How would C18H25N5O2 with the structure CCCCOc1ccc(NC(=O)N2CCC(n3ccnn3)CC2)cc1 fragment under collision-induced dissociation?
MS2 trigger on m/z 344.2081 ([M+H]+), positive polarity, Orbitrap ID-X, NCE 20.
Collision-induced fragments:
#peak_mz	Int. [%]
84.0806	100
97.0395	37
151.0864	54
153.1133	12
179.0927	75
233.1284	28
275.1756	48
344.2075	38
